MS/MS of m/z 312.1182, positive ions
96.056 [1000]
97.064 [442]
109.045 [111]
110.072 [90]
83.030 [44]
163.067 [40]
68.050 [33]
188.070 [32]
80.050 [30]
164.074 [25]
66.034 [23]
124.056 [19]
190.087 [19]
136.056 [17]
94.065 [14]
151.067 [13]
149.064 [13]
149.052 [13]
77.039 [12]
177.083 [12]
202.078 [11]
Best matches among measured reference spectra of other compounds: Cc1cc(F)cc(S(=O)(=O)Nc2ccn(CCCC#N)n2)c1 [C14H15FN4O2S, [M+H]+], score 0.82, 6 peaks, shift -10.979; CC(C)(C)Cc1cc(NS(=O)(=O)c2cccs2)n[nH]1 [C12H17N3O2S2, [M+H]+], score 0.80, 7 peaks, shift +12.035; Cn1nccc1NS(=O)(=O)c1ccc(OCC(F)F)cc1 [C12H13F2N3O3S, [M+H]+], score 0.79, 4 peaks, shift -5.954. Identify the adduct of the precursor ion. [M+H]+. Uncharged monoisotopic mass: 311.1104. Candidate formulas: C14H18FN3O2S (+1.8 ppm), C12H20F2NO4P (+3.6 ppm), C13H23ClFNO2S (-4.1 ppm); 38 CHNOPSFCl formulas within 10 ppm. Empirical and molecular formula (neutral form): C14H18FN3O2S. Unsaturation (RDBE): 7. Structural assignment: CCCCc1cc(NS(=O)(=O)c2cc(C)cc(F)c2)[nH]n1. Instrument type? Bruker timsTOF Pro 2. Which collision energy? 60 eV. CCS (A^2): 178.2.
